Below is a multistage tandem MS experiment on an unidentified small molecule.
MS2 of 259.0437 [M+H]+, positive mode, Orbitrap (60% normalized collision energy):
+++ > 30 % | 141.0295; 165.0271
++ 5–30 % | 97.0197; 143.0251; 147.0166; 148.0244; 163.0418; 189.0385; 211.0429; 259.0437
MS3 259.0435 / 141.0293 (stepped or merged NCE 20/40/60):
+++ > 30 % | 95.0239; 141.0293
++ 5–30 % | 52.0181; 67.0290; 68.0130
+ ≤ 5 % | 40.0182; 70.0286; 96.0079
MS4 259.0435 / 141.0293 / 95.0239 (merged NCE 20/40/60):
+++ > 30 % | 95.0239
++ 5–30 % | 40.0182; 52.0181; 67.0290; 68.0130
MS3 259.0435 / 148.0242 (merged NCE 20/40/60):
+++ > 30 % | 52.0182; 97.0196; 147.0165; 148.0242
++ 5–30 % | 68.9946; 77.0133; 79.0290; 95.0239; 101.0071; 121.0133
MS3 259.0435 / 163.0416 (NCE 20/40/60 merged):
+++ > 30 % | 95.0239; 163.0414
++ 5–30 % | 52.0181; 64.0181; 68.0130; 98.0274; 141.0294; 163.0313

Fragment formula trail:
C9H6F3N4O2+, minus C4H3N2O2 gives C5H3F3N2+
Question: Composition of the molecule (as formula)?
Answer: C9H5F3N4O2
Question: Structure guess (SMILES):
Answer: O=C(O)c1ccn(-c2nccc(C(F)(F)F)n2)n1
